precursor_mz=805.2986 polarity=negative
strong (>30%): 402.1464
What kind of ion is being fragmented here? [2M-H]-. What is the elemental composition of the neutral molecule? C23H21N3O4. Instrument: Bruker timsTOF Pro 2. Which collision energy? 40 eV. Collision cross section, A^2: 274.0.
